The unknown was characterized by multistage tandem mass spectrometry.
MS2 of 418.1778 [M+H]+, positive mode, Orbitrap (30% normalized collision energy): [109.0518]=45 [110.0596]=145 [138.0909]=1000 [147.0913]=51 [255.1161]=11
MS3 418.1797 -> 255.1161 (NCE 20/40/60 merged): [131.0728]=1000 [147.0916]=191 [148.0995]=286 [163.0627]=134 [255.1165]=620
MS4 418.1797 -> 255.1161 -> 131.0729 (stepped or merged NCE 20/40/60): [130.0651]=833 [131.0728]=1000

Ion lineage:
C21H28N3O4S+ -(C9H9NO2)-> C12H19N2O2S+ -(C3H10NO2S)-> C9H9N+
Formula: C21H27N3O4S
Smiles: c1(NC(=O)Nc2ccccc2OCC)ccc2c(c1)CCCN2S(=O)(=O)CCC
